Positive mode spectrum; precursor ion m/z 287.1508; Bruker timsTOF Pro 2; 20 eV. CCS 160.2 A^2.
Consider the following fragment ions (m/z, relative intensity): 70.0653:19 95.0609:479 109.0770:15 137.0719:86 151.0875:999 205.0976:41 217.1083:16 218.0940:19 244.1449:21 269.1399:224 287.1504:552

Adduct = [M+H-CH3OH]+
Formula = C16H22N4O3
Smiles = o1c(COC)ccc1C1CCCN1C(=O)NCc1cnn(C)c1
